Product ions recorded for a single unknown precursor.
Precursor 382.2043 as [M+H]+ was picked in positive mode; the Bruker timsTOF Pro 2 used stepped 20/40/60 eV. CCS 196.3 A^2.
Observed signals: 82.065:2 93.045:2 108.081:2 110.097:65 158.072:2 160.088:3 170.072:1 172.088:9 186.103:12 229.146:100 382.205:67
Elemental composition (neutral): C21H24FN5O. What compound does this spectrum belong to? N-(3-fluoro-4-methylphenyl)-2-(4-{[1,2,4]triazolo[4,3-a]pyridin-3-yl}piperidin-1-yl)propanamide. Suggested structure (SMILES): Cc1ccc(NC(=O)C(C)N2CCC(c3nnc4ccccn34)CC2)cc1F.
